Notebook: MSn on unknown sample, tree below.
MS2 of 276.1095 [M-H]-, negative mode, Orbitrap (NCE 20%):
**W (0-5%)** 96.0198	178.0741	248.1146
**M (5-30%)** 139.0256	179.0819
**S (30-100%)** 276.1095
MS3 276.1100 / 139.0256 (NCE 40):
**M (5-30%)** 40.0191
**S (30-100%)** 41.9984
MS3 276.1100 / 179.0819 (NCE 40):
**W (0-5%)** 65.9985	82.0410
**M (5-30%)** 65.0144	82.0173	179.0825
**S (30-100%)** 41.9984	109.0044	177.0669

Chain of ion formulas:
C12H14N5O3-, minus C8H11NO gives C4H3N4O2-
C12H14N5O3-, minus C3H3N3O gives C9H11N2O2-
FORMULA	C12H15N5O3
SMILES	O=C(NCc1nc(=O)[nH][nH]1)c1coc(C2CCCC2)n1
